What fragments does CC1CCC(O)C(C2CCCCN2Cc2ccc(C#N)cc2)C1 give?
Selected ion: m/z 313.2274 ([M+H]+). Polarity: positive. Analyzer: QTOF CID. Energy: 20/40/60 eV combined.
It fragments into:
(79.055,3) [C6H7+]
(81.071,4) [C6H9+]
(89.039,12) [C7H5+]
(95.086,5) [C7H11+]
(116.050,70) [C8H6N+]
(199.123,16) [C13H15N2+]
(295.218,18) [C20H27N2+]
(313.228,100) [C20H29N2O+]
Collision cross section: 179.2
